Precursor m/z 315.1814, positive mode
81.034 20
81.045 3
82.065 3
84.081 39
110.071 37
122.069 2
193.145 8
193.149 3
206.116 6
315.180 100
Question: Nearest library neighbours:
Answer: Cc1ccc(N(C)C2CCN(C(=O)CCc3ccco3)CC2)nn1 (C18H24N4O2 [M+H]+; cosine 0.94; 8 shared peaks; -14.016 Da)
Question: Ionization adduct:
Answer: [M+H]+
Question: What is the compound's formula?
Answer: C17H22N4O2
Question: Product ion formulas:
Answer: 206.116 C12H16NO2+; 193.145 C10H17N4+; 110.071 C5H8N3+; 84.081 C5H10N+; 81.045 C4H5N2+; 81.034 C5H5O+
Question: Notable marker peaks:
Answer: 84.081 = tetrahydropyridinium (piperidine type)
Question: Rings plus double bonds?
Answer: 9
Question: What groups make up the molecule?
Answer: amide; piperidine; furan
Question: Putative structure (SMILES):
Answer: CN(c1cccnn1)C1CCN(C(=O)CCc2ccco2)CC1
Question: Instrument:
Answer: Bruker timsTOF Pro 2
Question: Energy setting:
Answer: stepped 20/40/60 eV
Question: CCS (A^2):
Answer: 169.2
